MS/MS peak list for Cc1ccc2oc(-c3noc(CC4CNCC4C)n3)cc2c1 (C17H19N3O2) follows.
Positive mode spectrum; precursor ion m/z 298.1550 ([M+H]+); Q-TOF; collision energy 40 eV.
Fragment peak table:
81.0703 6 C6H9+
82.0656 100 C5H8N+
98.0969 3 C6H12N+
108.0812 4
118.0659 4
126.0920 28
145.0769 7
173.0718 3 C10H9N2O+
